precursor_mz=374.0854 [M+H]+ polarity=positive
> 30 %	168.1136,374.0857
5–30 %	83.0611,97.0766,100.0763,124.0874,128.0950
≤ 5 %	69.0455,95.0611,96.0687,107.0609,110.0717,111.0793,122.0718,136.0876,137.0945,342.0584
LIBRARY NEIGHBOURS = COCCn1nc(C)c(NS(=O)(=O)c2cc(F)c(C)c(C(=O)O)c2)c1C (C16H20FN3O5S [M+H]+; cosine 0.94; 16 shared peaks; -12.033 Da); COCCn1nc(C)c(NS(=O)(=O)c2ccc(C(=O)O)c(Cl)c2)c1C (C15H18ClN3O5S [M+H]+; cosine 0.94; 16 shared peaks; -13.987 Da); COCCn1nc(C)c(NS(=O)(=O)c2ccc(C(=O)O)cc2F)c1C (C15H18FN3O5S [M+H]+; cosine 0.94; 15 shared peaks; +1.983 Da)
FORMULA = C14H19N3O5S2
PRECURSOR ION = C14H20N3O5S2+
RDBE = 7
SMILES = COCCn1nc(C)c(NS(=O)(=O)c2cc(C)c(C(=O)O)s2)c1C
INSTRUMENT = Bruker timsTOF Pro 2
COLLISION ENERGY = 20/40/60 eV combined
